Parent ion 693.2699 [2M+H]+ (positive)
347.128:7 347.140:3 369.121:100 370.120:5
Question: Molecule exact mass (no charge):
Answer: 346.1304
Question: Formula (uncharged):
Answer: C16H18F4N2O2
Question: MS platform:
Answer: Bruker timsTOF Pro 2
Question: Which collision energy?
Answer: 20 eV
Question: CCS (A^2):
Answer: 235.2
